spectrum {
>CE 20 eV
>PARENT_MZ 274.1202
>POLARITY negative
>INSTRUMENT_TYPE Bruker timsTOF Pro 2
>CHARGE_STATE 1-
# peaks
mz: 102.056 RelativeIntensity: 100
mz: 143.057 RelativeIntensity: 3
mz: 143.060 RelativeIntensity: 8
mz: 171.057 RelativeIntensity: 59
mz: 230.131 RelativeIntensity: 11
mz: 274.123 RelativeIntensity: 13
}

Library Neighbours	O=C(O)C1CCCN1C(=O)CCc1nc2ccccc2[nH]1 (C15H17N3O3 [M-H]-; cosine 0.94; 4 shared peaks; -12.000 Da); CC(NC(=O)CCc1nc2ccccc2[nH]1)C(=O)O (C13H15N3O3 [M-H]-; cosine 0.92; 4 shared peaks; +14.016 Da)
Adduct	[M-H]-
Formula	C14H17N3O3
Smiles	CC(C(=O)O)N(C)C(=O)CCc1nc2ccccc2[nH]1
